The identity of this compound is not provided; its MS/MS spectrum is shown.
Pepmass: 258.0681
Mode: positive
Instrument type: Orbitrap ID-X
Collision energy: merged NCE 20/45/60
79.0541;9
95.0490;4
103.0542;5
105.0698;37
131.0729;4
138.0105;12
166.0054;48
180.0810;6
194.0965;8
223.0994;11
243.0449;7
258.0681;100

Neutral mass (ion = [M+H]+): 258.0681 - 1.0073 = 257.0608 Da.
Of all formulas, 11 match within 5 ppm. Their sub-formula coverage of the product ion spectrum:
C15H12ClNO +0.3 ppm, 100%
C14H12NO2P +1.0 ppm, 93%
C5H10ClF2N7O +1.9 ppm, 100%
C13H8FN3O2 +3.0 ppm, 79%
C11H13FNO3P -3.4 ppm, 84%
Fragment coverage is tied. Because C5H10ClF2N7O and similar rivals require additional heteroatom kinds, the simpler C15H12ClNO is chosen (+0.3 ppm; RDBE 10).
Major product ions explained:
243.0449 C14H10ClNO+, loss of a methyl radical (CH3)
223.0994 C15H13NO+, loss of a chlorine radical (Cl)
194.0965 C14H12N+, loss of CHClO
180.0810 C13H10N+, loss of C2H3ClO
166.0054 C8H5ClNO+, loss of C7H8
138.0105 C7H5ClN+, loss of C8H8O
131.0729 C9H9N+, loss of C6H4ClO
103.0542 C8H7+, loss of C7H6ClNO
79.0541 C6H7+, loss of C9H6ClNO
With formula C15H12ClNO, the structure that explains the spectrum is c1cc(C)ccc1C1=Nc2ccc(Cl)cc2OC1.
